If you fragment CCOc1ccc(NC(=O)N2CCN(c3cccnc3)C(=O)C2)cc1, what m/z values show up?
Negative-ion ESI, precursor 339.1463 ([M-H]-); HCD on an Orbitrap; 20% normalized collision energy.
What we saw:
{82.0292/18|93.0452/22|134.0241/11|176.0821/95|189.1023/7|202.0607/3|219.0764/9|219.1127/8|245.0922/37|310.1062/38|339.1452/100}
